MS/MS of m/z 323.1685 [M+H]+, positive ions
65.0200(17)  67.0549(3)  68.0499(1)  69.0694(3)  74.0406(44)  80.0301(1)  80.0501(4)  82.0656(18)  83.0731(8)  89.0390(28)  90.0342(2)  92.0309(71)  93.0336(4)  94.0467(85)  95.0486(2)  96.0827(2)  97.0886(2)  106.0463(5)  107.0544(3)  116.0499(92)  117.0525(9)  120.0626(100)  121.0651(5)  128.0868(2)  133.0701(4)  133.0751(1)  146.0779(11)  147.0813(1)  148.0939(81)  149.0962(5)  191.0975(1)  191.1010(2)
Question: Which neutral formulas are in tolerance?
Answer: C16H20F2N4O (+2.2 ppm), C16H23FN4S (-4.7 ppm), C19H19FN4 (+5.7 ppm), C15H30O3S2 (-7.5 ppm); 29 CHNOPSFCl formulas within 10 ppm
Question: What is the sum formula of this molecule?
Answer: C16H20F2N4O
Question: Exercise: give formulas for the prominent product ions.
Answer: 148.0939 C7H12F2N+; 120.0626 C5H8F2N+; 116.0499 C8H6N+; 94.0467 C3H6F2N+; 92.0309 C3H4F2N+
Question: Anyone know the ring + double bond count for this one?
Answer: 8
Question: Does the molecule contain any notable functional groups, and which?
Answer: tertiary amine, nitrile, urea, benzene ring, piperidine
Question: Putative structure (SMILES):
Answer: N#Cc1cccc(CNC(=O)NC2CCN(CC(F)F)CC2)c1
Question: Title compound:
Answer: 1-[(3-cyanophenyl)methyl]-3-[1-(2,2-difluoroethyl)piperidin-4-yl]urea
Question: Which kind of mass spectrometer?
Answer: Bruker timsTOF Pro 2
Question: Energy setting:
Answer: 60 eV
Question: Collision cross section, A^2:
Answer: 171.1
